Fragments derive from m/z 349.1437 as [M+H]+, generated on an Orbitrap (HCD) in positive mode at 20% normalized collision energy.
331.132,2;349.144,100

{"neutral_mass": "348.1368", "formula": "C15H20N6O2S", "smiles": "CN(C)c1nc(CNC(=O)c2ccsc2)nc(N2CCOCC2)n1"}
